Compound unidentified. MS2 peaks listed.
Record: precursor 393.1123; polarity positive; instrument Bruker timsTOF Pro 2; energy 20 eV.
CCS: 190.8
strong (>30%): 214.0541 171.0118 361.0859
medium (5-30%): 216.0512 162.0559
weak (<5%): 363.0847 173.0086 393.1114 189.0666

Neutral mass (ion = [M+H]+): 393.1123 - 1.0073 = 392.1050 Da.
Elemental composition C18H20N2O6S (+2.1 ppm, RDBE 10), picked from 179 formulas within 10 ppm.
Consistent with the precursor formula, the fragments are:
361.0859 C17H17N2O5S+, loss of methanol (CH4O)
214.0541 C9H12NO3S+, loss of C9H9NO3
171.0118 C7H7O3S+, loss of C11H14N2O3
162.0559 C9H8NO2+, loss of C9H13NO4S
Formula C18H20N2O6S - structure c1ccc(NC(=O)CN(C)S(=O)(=O)c2ccc(OC)cc2)c(C(=O)OC)c1.
